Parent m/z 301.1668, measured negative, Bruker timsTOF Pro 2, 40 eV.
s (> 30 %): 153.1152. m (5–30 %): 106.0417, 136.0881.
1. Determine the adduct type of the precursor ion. [M-H]-
2. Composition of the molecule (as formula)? C16H22N4O2
3. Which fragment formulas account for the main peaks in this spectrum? 153.1152 C7H13N4-, 136.0881 C7H10N3-
4. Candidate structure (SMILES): COc1ccccc1CC(=O)NC(c1nnc(C)[nH]1)C(C)C
5. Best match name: 2-(2-methoxyphenyl)-N-[2-methyl-1-(5-methyl-4H-1,2,4-triazol-3-yl)propyl]acetamide
